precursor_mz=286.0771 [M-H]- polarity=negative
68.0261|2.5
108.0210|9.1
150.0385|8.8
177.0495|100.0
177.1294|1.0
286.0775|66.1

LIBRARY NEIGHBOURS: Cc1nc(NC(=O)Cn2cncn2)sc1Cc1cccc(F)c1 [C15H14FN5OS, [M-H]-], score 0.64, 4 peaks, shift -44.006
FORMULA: C13H13N5OS
PRECURSOR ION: C13H12N5OS-
FRAGMENTS: 177.0495 C9H9N2S-, 150.0385 C8H8NS-, 108.0210 C4H2N3O-
GROUPS: amide; benzene ring; thiazole
SMILES: Cc1cc(C)c2nc(NC(=O)Cn3cncn3)sc2c1
INSTRUMENT: Bruker timsTOF Pro 2
COLLISION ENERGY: 20/40/60 eV combined
CCS: 167.8
